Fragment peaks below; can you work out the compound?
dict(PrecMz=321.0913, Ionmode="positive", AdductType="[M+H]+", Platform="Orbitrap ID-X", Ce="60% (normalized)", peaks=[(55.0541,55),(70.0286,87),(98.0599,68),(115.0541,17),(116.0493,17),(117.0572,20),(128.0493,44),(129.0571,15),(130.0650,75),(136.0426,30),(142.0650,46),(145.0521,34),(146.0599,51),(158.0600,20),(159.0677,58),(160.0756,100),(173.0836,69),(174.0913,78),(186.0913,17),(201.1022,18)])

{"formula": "C15H16N2O4S", "groups": "amide, methoxy, benzene ring, pyridine", "smiles": "COc1cc(C(=O)N2CCS(=O)(=O)CC2)c2ccccc2n1"}
